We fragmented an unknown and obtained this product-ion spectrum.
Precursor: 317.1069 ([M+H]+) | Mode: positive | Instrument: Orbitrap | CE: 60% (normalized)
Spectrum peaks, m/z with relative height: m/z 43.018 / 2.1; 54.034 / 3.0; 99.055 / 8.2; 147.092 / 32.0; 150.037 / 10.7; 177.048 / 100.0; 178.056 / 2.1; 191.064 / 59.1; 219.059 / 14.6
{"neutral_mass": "316.0994", "precursor_ion": "C15H17N4O2S+", "fragments": "219.059 C11H11N2OS+; 191.064 C10H11N2S+; 177.048 C9H9N2S+; 147.092 C9H11N2+; 99.055 C4H7N2O+", "formula": "C15H16N4O2S", "smiles": "O=C(CSc1nc2cc(C)c(C)cc2[nH]1)Nc1cc(C)on1"}
